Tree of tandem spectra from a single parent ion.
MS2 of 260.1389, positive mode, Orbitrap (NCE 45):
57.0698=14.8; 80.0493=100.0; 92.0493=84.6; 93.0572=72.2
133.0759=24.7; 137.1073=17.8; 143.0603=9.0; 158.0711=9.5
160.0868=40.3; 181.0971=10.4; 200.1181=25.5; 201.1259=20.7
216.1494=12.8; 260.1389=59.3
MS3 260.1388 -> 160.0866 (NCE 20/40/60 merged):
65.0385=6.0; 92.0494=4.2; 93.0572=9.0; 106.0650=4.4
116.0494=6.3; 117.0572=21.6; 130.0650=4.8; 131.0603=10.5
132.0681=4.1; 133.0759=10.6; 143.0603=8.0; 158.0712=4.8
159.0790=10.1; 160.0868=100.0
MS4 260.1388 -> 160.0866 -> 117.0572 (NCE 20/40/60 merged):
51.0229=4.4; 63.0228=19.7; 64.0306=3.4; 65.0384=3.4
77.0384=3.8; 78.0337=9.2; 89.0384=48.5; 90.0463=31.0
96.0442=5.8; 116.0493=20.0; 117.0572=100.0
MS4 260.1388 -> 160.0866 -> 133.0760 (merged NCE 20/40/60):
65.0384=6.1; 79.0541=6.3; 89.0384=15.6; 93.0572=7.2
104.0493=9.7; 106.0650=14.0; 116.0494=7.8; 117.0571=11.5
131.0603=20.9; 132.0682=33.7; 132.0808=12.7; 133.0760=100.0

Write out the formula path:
C14H18N3O2+ -(C5H8O2)-> C9H10N3+ -(CH3N2)-> C8H7N+
C14H18N3O2+ -(C5H8O2)-> C9H10N3+ -(CHN)-> C8H9N2+
{"adduct": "[M+H]+", "formula": "C14H17N3O2", "smiles": "CC(C)(C)c1cc(C(=O)O)nn1Cc1cccnc1"}
